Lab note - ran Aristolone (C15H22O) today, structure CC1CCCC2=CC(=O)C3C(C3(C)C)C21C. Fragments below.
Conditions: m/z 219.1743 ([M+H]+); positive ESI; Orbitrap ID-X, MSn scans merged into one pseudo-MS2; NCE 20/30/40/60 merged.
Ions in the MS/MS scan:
**tall (above 30% of base peak)** 95.049 [C6H7O+], 121.065 [C8H9O+], 177.128 [C12H17O+], 219.175 [C15H23O+]
**medium (5-30%)** 51.023 [C4H3+], 65.039 [C5H5+], 77.039 [C6H5+], 91.054 [C7H7+], 93.070 [C7H9+], 107.049 [C7H7O+], 159.117 [C12H15+], 163.112 [C11H15O+]
